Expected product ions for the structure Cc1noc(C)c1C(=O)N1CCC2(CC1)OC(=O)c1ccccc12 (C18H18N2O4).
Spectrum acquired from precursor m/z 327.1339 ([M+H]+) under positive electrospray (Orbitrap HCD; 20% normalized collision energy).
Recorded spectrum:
# abundant (>30%)
124.0390 [C6H6NO2+] 169.0645 [C12H9O+] 309.1229 [C18H17N2O3+] 327.1332 [C18H19N2O4+]
# less abundant (5-30%)
141.0657 [C6H9N2O2+] 153.0656 [C7H9N2O2+] 157.0645 [C11H9O+] 186.0912 [C12H12NO+]
# low abundance (<5%)
82.0285 [C4H4NO+] 98.0599 [C5H8NO+] 187.0752 [C12H11O2+] 204.1015 [C12H14NO2+]
